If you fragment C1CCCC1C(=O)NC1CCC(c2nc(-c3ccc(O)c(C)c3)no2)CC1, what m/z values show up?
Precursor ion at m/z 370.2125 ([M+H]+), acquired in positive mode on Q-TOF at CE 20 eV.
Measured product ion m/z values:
97.066 ... 3 C6H9O+, 114.092 ... 3 C6H12NO+
126.092 ... 100 C7H12NO+, 194.155 ... 39 C12H20NO+
222.150 ... 7, 257.129 ... 3 C15H17N2O2+
274.156 ... 36 C15H20N3O2+, 370.213 ... 70 C21H28N3O3+
CCS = 191.9
